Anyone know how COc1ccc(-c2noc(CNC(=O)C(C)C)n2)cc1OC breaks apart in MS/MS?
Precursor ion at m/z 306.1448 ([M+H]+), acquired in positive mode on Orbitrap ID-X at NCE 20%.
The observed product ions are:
m/e | intensity (%) | label
----- | ----- | -----
43.0541 | 4.8 | C3H7+
71.0490 | 13.5 | C4H7O+
72.0805 | 79.7 | C4H10N+
100.0755 | 59.1 | C5H10NO+
128.0704 | 100.0 | 
179.0816 | 49.0 | C9H11N2O2+
236.1033 | 21.1 | C11H14N3O3+
